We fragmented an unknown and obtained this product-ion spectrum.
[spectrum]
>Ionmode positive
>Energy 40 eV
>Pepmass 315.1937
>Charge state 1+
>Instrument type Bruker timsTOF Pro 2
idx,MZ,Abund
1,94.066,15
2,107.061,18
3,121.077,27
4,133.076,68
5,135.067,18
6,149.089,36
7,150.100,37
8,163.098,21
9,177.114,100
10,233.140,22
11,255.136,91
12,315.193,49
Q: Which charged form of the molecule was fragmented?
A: [M+H]+
Q: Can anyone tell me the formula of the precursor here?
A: C16H23N6O+
Q: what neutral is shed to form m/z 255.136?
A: C3H8O
Q: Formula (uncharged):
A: C16H22N6O
Q: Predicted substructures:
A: morpholine, pyrazole, pyrimidine
Q: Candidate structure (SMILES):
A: Cn1cc(C2(C)CN(c3cc(NC4CC4)ncn3)CCO2)cn1
